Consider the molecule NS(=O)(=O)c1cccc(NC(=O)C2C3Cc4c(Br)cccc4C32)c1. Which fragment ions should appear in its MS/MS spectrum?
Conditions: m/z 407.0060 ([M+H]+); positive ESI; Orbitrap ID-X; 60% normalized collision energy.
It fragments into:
128.061, 90
155.048, 39
156.057, 100
204.081, 42
218.096, 69
219.104, 78
234.975, 48
